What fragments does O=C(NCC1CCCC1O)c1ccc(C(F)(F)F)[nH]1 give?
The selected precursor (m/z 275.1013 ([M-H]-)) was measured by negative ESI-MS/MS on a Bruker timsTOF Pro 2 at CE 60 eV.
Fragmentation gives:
74.0040 7 C5N-
83.0492 4 C5H7O-
88.0006 5
94.0101 37 C5HFN-
112.0008 21 C5F2N-
113.0093 42
113.0146 8
133.0142 40 C5H2F3N-
134.0230 100 C5H3F3N-
159.0175 14 C6H2F3N2-
177.0295 7 C6H4F3N2O-
